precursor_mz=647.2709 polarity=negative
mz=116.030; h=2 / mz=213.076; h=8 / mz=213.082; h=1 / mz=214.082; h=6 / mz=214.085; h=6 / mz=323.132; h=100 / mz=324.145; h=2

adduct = [2M-H]-
neutral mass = 324.1386
formula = C18H17FN4O
fragments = 213.076 C11H9N4O-
smiles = CCc1cc(=O)[nH]c(-c2ccc(NCc3ccc(F)cc3)nc2)n1
instrument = Bruker timsTOF Pro 2
collision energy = 20/40/60 eV combined
ccs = 260.9
